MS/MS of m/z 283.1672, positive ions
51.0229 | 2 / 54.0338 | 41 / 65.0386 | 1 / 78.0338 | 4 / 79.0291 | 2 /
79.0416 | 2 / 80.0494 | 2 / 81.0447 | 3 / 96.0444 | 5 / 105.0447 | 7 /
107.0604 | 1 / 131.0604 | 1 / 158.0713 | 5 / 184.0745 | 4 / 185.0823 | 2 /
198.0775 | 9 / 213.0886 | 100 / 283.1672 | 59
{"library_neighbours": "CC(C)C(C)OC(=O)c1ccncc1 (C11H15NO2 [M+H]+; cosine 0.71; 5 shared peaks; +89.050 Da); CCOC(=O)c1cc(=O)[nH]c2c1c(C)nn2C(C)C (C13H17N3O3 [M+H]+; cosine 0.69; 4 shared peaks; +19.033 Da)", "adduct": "[M+H]+", "formula": "C15H18N6", "precursor_ion": "C15H19N6+", "smiles": "CCC(CC)Nc1ccc2nnc(-c3ccccn3)n2n1", "instrument": "Orbitrap ID-X, MSn scans merged into one pseudo-MS2", "collision_energy": "NCE 20/40/45/60 merged"}
